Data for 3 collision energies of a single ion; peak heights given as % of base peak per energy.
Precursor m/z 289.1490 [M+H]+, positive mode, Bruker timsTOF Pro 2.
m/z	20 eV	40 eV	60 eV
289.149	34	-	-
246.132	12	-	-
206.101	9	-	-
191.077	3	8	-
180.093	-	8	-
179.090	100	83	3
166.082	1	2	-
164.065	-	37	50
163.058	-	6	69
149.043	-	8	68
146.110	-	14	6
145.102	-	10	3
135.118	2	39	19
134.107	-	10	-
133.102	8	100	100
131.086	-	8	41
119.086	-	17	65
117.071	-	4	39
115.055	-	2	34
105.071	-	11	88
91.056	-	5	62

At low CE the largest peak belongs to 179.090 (C11H15S+); by high CE, 133.102 (C10H13+) is largest.
{"fragments": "179.090 C11H15S+, 164.065 C10H12S+, 163.058 C10H11S+, 149.043 C9H9S+, 135.118 C10H15+, 133.102 C10H13+, 131.086 C10H11+, 119.086 C9H11+", "formula": "C15H20N4S", "smiles": "Cc1cc(C)c(C)c(SCc2nnnn2C2CC2)c1C", "name": "1-cyclopropyl-5-{[(2,3,5,6-tetramethylphenyl)sulfanyl]methyl}-1H-1,2,3,4-tetrazole"}
